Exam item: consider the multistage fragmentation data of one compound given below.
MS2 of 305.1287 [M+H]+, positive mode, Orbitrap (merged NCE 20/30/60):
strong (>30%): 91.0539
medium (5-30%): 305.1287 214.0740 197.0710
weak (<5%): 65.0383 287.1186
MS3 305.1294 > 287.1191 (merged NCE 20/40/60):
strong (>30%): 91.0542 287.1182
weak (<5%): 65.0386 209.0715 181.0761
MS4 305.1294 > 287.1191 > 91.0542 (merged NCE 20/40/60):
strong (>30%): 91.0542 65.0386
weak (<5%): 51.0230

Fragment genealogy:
C19H17N2O2+ -(H2O)-> C19H15N2O+ -(C12H8N2O)-> C7H7+
Molecular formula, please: C19H16N2O2. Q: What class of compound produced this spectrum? Benzopyrazoles / Indazoles. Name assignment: yc-1. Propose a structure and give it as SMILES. OCc1ccc(-c2nn(Cc3ccccc3)c3ccccc23)o1.
